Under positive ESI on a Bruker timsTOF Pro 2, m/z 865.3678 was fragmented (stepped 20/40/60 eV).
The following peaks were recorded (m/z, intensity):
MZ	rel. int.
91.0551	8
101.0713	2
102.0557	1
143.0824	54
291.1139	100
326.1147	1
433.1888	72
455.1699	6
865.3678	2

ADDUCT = [2M+H]+
FORMULA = C24H24N4O4
FRAGMENTS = 291.1139 C18H15N2O2+; 143.0824 C6H11N2O2+; 91.0551 C7H7+
RDBE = 15
SMILES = CC(=O)N1CC(NC(=O)C23CCC(=O)N2c2ccccc2C(=O)N3Cc2ccccc2)C1
